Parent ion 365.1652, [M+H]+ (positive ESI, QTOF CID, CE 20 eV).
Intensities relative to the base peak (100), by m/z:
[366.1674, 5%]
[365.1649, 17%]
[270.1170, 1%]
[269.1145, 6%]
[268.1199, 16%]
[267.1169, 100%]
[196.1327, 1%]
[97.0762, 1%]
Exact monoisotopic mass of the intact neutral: 364.1569. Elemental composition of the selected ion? C17H25N4O3S+. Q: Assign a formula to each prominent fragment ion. 267.1169 C13H19N2O2S+. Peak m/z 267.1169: C13H19N2O2S+. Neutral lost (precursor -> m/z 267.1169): C4H6N2O. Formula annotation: C17H24N4O3S. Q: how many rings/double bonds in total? 8. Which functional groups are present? tertiary amine, sulfonamide, benzene ring, piperazine. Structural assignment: CCc1nc(CN2CCN(S(=O)(=O)c3ccccc3CC)CC2)no1.
